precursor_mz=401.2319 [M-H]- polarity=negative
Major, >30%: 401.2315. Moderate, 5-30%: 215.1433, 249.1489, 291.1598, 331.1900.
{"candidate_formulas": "C20H35F5S (+3.0 ppm), C20H30N6O3 (+3.1 ppm), C24H34O5 (-3.6 ppm), C20H30F4N4 (-3.7 ppm); 31 CHNOPSFCl formulas within 5 ppm", "formula": "C24H34O5", "class": "Lipids and lipid-like molecules > Steroids and steroid derivatives > Bile acids, alcohols and derivatives", "smiles": "CC(CCC(=O)O)C1CCC2C3C(=O)CC4CC(=O)CCC4(C)C3CC(=O)C12C", "name": "dehydrocholic acid", "instrument": "Orbitrap ID-X", "collision_energy": "stepped or merged NCE 20/45/60"}
